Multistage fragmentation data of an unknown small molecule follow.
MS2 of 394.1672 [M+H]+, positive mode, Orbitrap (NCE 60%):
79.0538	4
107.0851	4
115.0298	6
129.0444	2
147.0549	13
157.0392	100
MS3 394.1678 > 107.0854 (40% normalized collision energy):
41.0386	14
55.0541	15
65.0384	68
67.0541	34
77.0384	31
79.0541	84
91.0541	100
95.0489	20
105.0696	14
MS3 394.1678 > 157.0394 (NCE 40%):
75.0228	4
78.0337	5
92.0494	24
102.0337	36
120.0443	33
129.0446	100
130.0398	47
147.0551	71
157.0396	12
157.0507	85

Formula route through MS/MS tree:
C21H21FN5O2+ -(C13H10FN5O2)-> C8H11+
C21H21FN5O2+ -(C12H16FN3O)-> C9H5N2O+
{"formula": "C21H20FN5O2", "smiles": "O=C(c1ccc2nccnc2c1)N1CC2CCCC2(COc2ncc(F)cn2)C1"}
